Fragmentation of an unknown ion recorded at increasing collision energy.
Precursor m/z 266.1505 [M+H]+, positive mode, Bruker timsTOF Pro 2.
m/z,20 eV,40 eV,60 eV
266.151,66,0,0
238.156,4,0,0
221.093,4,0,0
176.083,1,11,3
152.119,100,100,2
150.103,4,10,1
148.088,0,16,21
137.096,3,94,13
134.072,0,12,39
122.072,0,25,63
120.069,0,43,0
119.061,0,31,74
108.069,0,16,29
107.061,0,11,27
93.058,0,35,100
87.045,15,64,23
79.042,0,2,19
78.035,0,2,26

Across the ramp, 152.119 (C8H14N3+) is the base peak at the low end and 93.058 (C6H7N+) at the high end.
Formula: C13H19N3O3
Smiles: c1ccc(N(C)C(=O)C2COCCO2)c(N(C)C)n1
